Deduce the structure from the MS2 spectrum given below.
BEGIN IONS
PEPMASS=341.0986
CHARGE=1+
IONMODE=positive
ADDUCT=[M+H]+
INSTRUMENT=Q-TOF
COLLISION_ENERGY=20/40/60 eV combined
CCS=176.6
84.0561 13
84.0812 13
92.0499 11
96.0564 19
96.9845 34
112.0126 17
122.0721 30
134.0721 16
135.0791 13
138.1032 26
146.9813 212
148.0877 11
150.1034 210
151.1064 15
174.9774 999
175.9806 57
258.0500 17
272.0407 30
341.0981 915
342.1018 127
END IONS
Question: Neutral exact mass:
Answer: 340.0902
Question: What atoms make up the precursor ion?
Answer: C15H16ClF2N4O+
Question: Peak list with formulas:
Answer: 174.9774 C7H2ClF2O+; 146.9813 C6H2ClF2+
Question: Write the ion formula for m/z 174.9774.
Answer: C7H2ClF2O+
Question: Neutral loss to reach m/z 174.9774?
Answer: C8H14N4
Question: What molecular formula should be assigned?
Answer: C15H15ClF2N4O
Question: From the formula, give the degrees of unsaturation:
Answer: 9
Question: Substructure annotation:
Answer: amide; benzene ring; piperidine; aryl fluoride; aryl chloride
Question: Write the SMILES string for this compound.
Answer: Cc1nc(C2CCCCN2C(=O)c2ccc(F)c(Cl)c2F)n[nH]1
Question: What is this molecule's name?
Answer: 1-(3-chloro-2,4-difluorobenzoyl)-2-(5-methyl-1H-1,2,4-triazol-3-yl)piperidine
